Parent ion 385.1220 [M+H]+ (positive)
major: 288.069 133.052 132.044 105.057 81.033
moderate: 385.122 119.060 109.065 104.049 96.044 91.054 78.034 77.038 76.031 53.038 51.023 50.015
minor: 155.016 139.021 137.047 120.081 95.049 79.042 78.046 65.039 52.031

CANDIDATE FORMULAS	C14H19F3N2O7 (+0.7 ppm), C20H20N2O4S (+0.9 ppm), C10H24ClF2N4O5P (+1.6 ppm), C12H20Cl2F2N8 (-2.3 ppm), C19H25ClO4S (-3.9 ppm); 78 CHNOPSFCl formulas within 5 ppm
FORMULA	C20H20N2O4S
DIAGNOSTIC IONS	77.038 = phenyl
RDBE	12
SMILES	o1cccc1CNC(=O)c1ccc(N(C)S(=O)(=O)c2ccc(C)cc2)cc1
INSTRUMENT	Orbitrap ID-X, MSn scans merged into one pseudo-MS2
COLLISION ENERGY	merged NCE 15/20/40/60
